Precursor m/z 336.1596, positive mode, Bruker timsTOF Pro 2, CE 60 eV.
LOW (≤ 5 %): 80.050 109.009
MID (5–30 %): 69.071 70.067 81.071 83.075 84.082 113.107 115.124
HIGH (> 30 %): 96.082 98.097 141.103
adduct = [M+H]+
formula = C13H25N3O5S
smiles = CCC(CC)(C(=O)O)C(=O)N1CCCC(CNS(N)(=O)=O)C1
name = 2-ethyl-2-{3-[(sulfamoylamino)methyl]piperidine-1-carbonyl}butanoic acid
